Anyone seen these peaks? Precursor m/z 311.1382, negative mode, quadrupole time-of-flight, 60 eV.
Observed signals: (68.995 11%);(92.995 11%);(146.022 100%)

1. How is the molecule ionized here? [M-H]-
2. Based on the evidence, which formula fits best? C16H19F3N2O
3. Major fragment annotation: 146.022 C6H3F3N-; 68.995 CF3-
4. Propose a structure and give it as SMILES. O=C(NCCC1CC2CCC1C2)c1cccnc1C(F)(F)F
